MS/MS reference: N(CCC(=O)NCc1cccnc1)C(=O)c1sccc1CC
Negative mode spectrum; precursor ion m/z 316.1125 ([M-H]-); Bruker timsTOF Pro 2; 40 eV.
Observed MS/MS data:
78.035 23 C5H4N- / 92.049 8 C6H6N- / 105.046 6 C6H5N2- / 106.067 100 / 111.027 91 C6H7S- / 131.062 9 C8H7N2- / 133.041 9 C7H5N2O- / 161.070 11 C9H9N2O-
